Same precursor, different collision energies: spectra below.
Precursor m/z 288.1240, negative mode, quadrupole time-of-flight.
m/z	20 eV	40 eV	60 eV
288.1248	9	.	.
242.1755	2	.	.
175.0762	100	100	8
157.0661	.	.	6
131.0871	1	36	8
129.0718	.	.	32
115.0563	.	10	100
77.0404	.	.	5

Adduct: [M-H]-
Fragments: 131.0871 C10H11-; 129.0718 C10H9-; 115.0563 C9H7-
Formula: C16H19NO4
Smiles: Cc1ccccc1C1CC1C(=O)N1CCOCC1C(=O)O
